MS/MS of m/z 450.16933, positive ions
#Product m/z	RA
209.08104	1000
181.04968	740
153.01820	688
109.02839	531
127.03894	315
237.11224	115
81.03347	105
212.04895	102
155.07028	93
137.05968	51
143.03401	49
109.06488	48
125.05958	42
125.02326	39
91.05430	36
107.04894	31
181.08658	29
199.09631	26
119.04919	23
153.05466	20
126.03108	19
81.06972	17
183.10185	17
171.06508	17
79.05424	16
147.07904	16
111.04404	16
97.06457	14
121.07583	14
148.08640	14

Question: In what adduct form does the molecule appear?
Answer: [M+H]+
Question: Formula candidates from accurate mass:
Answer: C21H27N3O6S (0.0 ppm), C14H21F6N7O3 (+2.3 ppm), C14H24FN9O5S (+3.4 ppm); 98 CHNOPSFCl formulas within 5 ppm
Question: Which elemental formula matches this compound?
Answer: C21H27N3O6S
Question: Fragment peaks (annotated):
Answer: 237.11224 C13H17O4+, 212.04895 C8H10N3O2S+, 209.08104 C11H13O4+
Question: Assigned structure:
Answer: CCOc1cc(C(=O)Nc2ccc3c(c2)N(C)S(=O)(=O)N3C)cc(OCC)c1OCC
Question: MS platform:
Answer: Orbitrap ID-X
Question: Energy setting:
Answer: 60% (normalized)
